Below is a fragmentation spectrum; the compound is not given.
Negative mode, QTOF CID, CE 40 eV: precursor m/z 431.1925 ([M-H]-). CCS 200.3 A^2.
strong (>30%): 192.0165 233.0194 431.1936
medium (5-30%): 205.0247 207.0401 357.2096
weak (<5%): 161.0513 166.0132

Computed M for [M-H]-: 431.1925 + 1.0073 = 432.1998
Accurate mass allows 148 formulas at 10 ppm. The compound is C22H29FN4O2S (+0.6 ppm, 10 rings plus double bonds).
Diagnostic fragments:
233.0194 C11H6FN2OS-, loss of C11H22N2O
207.0401 C10H8FN2S-, loss of C12H20N2O2
205.0247 C10H6FN2S-, loss of C12H22N2O2
192.0165 C9H5FN2S-, loss of C13H23N2O2
Best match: O=C(CSc1ncc(-c2ccc(F)cc2)[nH]1)NCC1(N2CCOCC2)CCCCC1 [C22H29FN4O2S]
